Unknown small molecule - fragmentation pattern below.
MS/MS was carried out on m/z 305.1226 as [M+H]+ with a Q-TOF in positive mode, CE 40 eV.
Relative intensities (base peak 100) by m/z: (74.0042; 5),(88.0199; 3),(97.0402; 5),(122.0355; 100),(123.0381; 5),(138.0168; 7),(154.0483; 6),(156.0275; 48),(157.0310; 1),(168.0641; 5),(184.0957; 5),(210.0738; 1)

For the [M+H]+ case the neutral comes to 305.1226 - 1.0073 = 304.1153 Da.
formula_candidates=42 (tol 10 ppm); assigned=C12H15F3N4O2; error=+2.0 ppm; rdbe=6
Peak-by-peak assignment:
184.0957 C7H13F3NO+, loss of C5H3N3O
168.0641 C6H9F3NO+, loss of C6H7N3O
156.0275 C4H5F3NO2+, loss of C8H11N3
154.0483 C5H7F3NO+, loss of C7H9N3O
138.0168 C4H3F3NO+, loss of C8H13N3O
Conclusion: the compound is CC1(C)CN(C(=O)Nc2ccnnc2)CC(C(F)(F)F)O1, formula C12H15F3N4O2.
